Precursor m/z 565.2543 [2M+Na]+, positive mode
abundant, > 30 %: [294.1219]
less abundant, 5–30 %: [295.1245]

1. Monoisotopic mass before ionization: 271.1321
2. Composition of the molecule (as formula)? C15H17N3O2
3. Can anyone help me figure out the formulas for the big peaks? 294.1219 C15H17N3NaO2+
4. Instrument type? Bruker timsTOF Pro 2
5. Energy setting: 20/40/60 eV combined
6. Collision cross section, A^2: 253.4
